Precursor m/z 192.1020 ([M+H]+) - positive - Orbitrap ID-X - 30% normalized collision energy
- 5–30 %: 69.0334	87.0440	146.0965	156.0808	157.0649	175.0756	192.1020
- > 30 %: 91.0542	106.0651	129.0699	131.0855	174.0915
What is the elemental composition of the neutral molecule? C11H13NO2. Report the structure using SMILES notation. c1ccccc1C1NCCC1C(=O)O. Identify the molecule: 2-phenylpyrrolidine-3-carboxylic acid.
